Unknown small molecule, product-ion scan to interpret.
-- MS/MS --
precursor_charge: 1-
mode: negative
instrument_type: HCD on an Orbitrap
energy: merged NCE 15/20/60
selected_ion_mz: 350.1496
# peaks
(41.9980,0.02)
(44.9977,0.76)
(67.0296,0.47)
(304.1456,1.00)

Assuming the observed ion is [M+HCOO]-, M is 350.1496 - 44.9982 = 305.1514 Da.
10 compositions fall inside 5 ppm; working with C19H19N3O (-4.6 ppm; RDBE 12).
How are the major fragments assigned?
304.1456 C19H18N3O-, loss of formic acid from the adduct (CH2O2)
67.0296 C3H3N2-, loss of C17H17NO3
Substructure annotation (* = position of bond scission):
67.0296 *n1ccnc1
Assigned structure c1cc(-c2ccccc2)ccc1C(=O)NCCCn1ccnc1; molecular formula C19H19N3O.
